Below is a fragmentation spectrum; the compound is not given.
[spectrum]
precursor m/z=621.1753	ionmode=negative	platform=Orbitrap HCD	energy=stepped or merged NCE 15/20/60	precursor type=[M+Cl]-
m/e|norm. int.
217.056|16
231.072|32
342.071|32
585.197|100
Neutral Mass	586.2057
Formula	C34H35ClN2O3S
Rdbe	18
Groups	carboxylic acid; thioether; benzene ring; pyridine; indole; aryl chloride
Smiles	CC(C)(C)Sc1c(CC(C)(C)C(=O)O)n(Cc2ccc(Cl)cc2)c2ccc(OCc3ccc4ccccc4n3)cc12
Name	Quiflapon
